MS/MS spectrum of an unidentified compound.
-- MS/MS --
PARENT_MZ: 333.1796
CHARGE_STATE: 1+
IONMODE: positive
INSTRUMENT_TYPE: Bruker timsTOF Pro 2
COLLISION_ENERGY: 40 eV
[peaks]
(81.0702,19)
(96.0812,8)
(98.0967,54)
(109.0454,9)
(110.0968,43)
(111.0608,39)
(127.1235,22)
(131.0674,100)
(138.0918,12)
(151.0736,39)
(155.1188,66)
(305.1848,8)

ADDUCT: [M+H]+
FORMULA: C16H23F3N2O2
SMILES: O=C1CN(C(=O)C2CCCC(C(F)(F)F)C2)C2CCCCC2N1
